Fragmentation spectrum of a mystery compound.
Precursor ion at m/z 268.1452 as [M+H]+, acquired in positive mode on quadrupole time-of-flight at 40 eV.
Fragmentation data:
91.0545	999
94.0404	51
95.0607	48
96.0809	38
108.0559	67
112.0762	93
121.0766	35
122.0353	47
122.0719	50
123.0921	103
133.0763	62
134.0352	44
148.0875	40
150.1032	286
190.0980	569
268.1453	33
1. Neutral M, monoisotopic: 267.1372
2. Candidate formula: C16H17N3O
3. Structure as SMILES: N#Cc1nc(Cc2ccccc2)oc1N1CCCCC1
